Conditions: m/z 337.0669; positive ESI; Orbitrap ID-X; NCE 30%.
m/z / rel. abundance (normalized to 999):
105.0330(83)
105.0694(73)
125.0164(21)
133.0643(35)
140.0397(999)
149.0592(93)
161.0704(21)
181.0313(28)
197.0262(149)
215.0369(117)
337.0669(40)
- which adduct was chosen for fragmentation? [M+H]+
- So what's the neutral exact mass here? 336.0602
- Determine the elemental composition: C15H16N2O3S2
- Main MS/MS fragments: 197.0262 C9H9O3S+; 140.0397 C6H8N2S+; 105.0330 C7H5O+
- Degree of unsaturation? 9
- Give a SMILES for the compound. CSc1ccc(NS(=O)(=O)c2cccc3c2OCCC3)nc1
